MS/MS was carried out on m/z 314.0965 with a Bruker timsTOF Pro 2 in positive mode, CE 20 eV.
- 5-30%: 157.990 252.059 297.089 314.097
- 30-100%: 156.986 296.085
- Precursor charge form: [M+H]+
- Neutral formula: C15H17ClFNO3
- Resolved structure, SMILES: O=C(O)CCC1CCCN(C(=O)c2cc(Cl)ccc2F)C1
